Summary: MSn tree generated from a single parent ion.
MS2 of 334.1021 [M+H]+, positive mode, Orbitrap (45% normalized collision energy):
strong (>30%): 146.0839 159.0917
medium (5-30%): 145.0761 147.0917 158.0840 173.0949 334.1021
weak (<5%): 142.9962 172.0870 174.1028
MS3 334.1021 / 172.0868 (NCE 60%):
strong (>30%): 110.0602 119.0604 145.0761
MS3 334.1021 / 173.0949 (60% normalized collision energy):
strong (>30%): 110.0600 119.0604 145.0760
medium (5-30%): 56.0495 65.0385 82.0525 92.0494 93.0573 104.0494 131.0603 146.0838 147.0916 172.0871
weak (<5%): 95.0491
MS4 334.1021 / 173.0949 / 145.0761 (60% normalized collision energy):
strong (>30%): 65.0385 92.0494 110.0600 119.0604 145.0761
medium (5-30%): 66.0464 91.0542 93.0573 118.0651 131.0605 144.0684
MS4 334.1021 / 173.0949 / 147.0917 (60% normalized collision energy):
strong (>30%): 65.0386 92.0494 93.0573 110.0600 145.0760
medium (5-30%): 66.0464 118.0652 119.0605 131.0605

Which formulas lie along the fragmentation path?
C16H17FN3O2S+, minus C6H7FO2S gives C10H10N3+
C16H17FN3O2S+, minus C6H6FO2S gives C10H11N3+, minus CH2N gives C9H9N2+
C16H17FN3O2S+, minus C6H6FO2S gives C10H11N3+, minus CN gives C9H11N2+
{"formula": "C16H16FN3O2S", "smiles": "Cc1ccn2cc(CCNS(=O)(=O)c3ccc(F)cc3)nc2c1"}
